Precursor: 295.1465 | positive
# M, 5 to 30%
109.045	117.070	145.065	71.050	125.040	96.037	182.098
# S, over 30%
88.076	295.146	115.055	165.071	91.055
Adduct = [M+H]+
Formula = C15H19FN2O3
Fragments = 165.071 C10H10FO+; 145.065 C10H9O+; 125.040 C7H6FO+; 117.070 C9H9+; 115.055 C9H7+; 109.045 C7H6F+; 88.076 C4H10NO+; 71.050 C4H7O+
Smiles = O=C(NCc1cccc(OC2CC2)c1F)NC1CCOC1
Name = 1-[(3-cyclopropoxy-2-fluorophenyl)methyl]-3-[(3R)-oxolan-3-yl]urea
Instrument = Bruker timsTOF Pro 2
Collision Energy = stepped 20/40/60 eV
